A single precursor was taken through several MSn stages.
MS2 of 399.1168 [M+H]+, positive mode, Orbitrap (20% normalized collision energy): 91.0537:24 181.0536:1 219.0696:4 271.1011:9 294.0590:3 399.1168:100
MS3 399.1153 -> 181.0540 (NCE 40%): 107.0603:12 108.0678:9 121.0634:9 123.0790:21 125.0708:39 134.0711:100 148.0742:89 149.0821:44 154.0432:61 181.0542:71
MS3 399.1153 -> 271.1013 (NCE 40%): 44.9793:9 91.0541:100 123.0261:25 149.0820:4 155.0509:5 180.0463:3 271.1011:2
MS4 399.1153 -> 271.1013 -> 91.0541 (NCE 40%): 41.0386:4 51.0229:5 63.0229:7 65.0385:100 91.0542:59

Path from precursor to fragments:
C17H19N8S2+ -(C10H10N4S)-> C7H9N4S+
- From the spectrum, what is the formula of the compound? C17H18N8S2
- Putative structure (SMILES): Cc1cc(C)n2nc(SCc3nnc(SCc4ccccc4)n3N)nc2n1
